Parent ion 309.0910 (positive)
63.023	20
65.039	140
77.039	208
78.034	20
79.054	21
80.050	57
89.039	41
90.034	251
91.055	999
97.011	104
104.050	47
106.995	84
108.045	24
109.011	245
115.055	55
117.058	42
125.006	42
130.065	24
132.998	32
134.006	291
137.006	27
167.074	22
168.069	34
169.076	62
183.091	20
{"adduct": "[M+H]+", "formula": "C14H16N2O4S", "precursor_ion": "C14H17N2O4S+", "fragments": "109.011 C6H5S+; 97.011 C5H5S+; 91.055 C7H7+; 90.034 C6H4N+; 77.039 C6H5+", "diagnostic_ions": "91.055 = benzyl/tropylium; 77.039 = phenyl", "smiles": "COCc1ccccc1S(=O)(=O)Nc1nocc1C1CC1", "instrument": "Bruker timsTOF Pro 2", "collision_energy": "60 eV", "ccs": "162.0"}
